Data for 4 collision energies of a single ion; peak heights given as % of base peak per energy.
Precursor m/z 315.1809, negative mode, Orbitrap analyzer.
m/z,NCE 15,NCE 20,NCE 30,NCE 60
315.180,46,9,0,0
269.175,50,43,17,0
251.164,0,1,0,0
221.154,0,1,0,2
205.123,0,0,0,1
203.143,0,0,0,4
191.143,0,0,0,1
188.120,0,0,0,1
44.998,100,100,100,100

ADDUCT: [M+HCOO]-
FORMULA: C15H26O4
NP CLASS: Terpenoids; Sesquiterpenoids; Drimane sesquiterpenoids
SMILES: CC1(C)CCCC2(C)C1C(O)C=C(CO)C2(O)CO
NAME: 12-Hydroxy-6-epi-albrassitriol
